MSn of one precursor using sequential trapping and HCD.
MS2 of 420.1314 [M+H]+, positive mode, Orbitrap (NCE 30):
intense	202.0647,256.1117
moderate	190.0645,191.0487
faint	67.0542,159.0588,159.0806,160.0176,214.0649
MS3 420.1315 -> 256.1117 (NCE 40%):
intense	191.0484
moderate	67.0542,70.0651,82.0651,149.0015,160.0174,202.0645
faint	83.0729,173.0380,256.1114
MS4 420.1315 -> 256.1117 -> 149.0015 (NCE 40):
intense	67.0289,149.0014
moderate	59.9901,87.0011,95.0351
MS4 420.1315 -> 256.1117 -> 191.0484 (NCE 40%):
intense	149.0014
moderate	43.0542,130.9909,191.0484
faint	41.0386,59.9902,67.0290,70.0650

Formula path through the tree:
C16H21F3N5O3S+ -(C5H3F3N2O)-> C11H18N3O2S+
1. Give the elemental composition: C16H20F3N5O3S
2. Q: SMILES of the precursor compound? CC(C)n1cnc(S(=O)(=O)N2CCC(Oc3nccc(C(F)(F)F)n3)CC2)c1
